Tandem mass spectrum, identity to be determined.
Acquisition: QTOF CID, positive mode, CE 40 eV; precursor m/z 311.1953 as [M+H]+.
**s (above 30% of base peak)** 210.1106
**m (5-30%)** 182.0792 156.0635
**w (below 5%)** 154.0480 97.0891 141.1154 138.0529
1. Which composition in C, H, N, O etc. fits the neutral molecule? C14H25F3N2O2
2. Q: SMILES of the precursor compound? CC1COCCN1C1CCN(CC(C)(O)C(F)(F)F)CC1
